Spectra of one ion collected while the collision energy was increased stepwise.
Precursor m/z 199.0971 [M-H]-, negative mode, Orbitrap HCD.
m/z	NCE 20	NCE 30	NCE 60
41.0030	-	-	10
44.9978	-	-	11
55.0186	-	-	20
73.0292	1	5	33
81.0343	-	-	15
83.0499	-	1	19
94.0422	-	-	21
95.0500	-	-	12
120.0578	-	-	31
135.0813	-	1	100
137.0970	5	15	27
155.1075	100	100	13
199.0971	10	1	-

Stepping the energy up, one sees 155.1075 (C9H15O2-) lose its lead to 135.0813 (C9H11O-).
- Empirical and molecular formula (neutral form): C10H16O4
- Which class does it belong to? Fatty acids and conjugates
- What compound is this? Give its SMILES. C(C)(CC=CCC(C)C(=O)O)C(=O)O
